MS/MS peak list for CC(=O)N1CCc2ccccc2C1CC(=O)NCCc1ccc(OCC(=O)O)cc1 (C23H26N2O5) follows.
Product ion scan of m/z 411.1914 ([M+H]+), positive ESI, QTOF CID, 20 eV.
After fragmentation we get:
132.081 / 248 = C9H10N+, 174.092 / 1000 = C11H12NO+, 179.071 / 30 = C10H11O3+, 216.102 / 994 = C13H14NO2+, 238.108 / 90 = C12H16NO4+, 411.192 / 402 = C23H27N2O5+
